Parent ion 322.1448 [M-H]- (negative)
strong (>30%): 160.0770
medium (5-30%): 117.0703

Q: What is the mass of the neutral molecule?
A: 323.1521
Q: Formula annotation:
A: C20H21NO3
Q: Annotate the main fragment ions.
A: 160.0770 C10H10NO-, 117.0703 C9H9-
Q: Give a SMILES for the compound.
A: CC(CNC(=O)c1cccc2c1CCC2)(C(=O)O)c1ccccc1
Q: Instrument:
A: Bruker timsTOF Pro 2
Q: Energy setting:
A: 40 eV
Q: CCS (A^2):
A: 254.2
